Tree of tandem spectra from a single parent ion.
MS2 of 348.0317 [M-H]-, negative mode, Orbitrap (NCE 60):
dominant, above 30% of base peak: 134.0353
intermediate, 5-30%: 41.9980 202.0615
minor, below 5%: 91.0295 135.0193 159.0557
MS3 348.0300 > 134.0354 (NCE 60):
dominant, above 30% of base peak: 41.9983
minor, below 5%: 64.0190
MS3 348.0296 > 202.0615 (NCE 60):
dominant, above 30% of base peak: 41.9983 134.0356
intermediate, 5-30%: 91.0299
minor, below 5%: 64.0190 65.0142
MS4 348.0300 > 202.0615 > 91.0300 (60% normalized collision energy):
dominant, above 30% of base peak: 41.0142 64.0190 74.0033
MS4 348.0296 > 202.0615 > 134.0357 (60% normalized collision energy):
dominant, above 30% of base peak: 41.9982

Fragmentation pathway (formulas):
C16H12Cl2N3O2- -(C10H8Cl2O)-> C6H4N3O-
C16H12Cl2N3O2- -(C6H4Cl2)-> C10H8N3O2- -(C5H5NO2)-> C5H3N2-
C16H12Cl2N3O2- -(C6H4Cl2)-> C10H8N3O2- -(C4H4O)-> C6H4N3O-
{"formula": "C16H13Cl2N3O2", "class": "Benzoic acids and derivatives", "smiles": "c1c(NC(=O)c2c(Cl)cccc2Cl)ccnc1NC(=O)C1CC1"}
